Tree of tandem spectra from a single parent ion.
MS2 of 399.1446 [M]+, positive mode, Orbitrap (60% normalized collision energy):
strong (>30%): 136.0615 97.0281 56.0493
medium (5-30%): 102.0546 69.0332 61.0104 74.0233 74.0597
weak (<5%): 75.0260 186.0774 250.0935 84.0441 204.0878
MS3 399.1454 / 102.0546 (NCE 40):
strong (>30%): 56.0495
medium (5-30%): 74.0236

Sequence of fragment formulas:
C15H23N6O5S+, minus C11H15N5O3S gives C4H8NO2+
Based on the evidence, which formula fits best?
C15H23N6O5S+
Connectivity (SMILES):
C[S+](CCC(N)C(=O)O)CC1OC(n2cnc3c(N)ncnc32)C(O)C1O
What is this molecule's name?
S-adenosyl-L-methionine
Organisms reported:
Homo sapiens, Arabidopsis thaliana
